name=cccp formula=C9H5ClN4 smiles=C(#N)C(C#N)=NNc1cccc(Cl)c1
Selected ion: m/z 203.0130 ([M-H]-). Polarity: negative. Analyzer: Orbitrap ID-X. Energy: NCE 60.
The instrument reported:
64.0063|100 65.0142|8
65.9982|11 88.0190|3 [C6H2N-]
114.0348|4 115.0300|37 [C7H3N2-]
131.0375|13 142.0297|2
151.0067|15 [C7H4ClN2-]
